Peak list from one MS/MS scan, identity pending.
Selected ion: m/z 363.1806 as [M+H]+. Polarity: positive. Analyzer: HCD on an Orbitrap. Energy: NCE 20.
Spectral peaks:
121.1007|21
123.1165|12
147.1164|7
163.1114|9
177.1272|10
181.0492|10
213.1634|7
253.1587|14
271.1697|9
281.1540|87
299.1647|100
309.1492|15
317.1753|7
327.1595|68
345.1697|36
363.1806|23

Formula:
C20H26O6
What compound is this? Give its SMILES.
C=C1C(=O)C23CC1CC(O)C2C12COC(O)C1C(C)(C)CCC2OC3=O
Structure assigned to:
Nodosin
